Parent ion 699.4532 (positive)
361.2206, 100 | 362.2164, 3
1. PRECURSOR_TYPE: [2M+Na]+
2. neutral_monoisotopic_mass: 338.2318
3. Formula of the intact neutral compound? C17H30N4O3
4. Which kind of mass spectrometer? Bruker timsTOF Pro 2
5. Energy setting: 20 eV
6. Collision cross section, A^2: 264.4
